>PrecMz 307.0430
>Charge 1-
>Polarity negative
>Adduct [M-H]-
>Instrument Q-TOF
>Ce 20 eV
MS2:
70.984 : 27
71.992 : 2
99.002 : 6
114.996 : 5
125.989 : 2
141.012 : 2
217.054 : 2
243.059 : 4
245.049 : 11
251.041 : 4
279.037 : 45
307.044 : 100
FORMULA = C13H13ClN4OS
PRECURSOR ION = C13H12ClN4OS-
GROUPS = urea, benzene ring, pyrrolidine, aryl chloride
SMILES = Clc1ccccc1C1CCCN1C(=O)Nc1cnns1
